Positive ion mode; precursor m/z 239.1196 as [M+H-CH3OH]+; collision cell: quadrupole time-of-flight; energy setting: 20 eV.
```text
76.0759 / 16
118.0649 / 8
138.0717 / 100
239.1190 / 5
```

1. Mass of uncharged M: 270.1380
2. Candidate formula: C13H19FN2O3
3. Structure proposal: COC(CNC(=O)NC(C)CO)c1ccc(F)cc1
4. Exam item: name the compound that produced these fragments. 1-[2-(4-fluorophenyl)-2-methoxyethyl]-3-(1-hydroxypropan-2-yl)urea
